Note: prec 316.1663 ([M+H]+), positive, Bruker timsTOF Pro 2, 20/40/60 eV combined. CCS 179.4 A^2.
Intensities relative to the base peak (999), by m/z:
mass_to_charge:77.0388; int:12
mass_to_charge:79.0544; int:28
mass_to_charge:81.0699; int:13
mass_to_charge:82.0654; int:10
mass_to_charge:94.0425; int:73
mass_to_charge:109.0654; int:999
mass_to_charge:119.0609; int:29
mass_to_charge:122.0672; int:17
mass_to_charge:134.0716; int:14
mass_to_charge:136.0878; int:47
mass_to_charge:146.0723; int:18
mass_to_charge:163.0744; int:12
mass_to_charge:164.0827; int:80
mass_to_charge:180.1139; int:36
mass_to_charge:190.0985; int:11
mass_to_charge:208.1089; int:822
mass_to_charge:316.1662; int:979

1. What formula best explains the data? C17H21N3O3
2. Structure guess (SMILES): OCCn1nc(-c2ccoc2C)cc1NCc1ccc(CC)o1
